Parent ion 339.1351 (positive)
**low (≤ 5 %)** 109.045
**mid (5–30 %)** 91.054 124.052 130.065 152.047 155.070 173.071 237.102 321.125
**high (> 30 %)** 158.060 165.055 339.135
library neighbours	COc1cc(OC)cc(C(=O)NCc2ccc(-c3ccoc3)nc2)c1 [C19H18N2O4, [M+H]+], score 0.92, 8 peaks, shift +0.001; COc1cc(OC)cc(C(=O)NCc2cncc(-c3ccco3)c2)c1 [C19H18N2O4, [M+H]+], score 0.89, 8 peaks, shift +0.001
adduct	[M+H]+
candidate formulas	C7H21F3N8S2 (-1.3 ppm), C19H18N2O4 (+3.4 ppm), C9H16F2N8O4 (+4.6 ppm); 35 CHNOPSFCl formulas within 5 ppm
formula	C19H18N2O4
smiles	CCCOC(=O)c1ccc(OCc2nnc(-c3ccccc3)o2)cc1
instrument	Orbitrap ID-X
collision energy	NCE 45%
